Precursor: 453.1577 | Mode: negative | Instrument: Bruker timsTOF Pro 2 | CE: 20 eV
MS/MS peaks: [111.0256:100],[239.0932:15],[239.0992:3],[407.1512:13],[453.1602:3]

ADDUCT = [M+HCOO]-
FORMULA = C22H21FN4O3
SMILES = C(Oc1ccc(F)cc1)C(O)Cn1cnc2c(cnn2-c2cc(C)cc(C)c2)c1=O
